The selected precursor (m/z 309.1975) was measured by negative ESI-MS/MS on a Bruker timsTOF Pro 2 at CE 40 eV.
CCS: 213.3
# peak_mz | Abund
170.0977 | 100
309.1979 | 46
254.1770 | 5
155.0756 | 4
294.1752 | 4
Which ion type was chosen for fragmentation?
[M-H]-
Formula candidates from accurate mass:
C20H26N2O (+0.8 ppm), C10H24F2N8O (+2.1 ppm), C12H30N4O3S (+2.9 ppm), C14H28F2N2O3 (-6.5 ppm), C14H31ClN2O3 (+7.9 ppm); 16 CHNOPSFCl formulas within 10 ppm
Which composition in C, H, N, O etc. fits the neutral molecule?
C20H26N2O
Can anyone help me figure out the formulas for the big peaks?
294.1752 C19H22N2O-, 254.1770 C17H22N2-, 170.0977 C12H12N-, 155.0756 C11H9N-
Structure, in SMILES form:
[nH]1cc(C2CCN(C(=O)C3(C)CC3)CC2)c2cccc(CC)c12
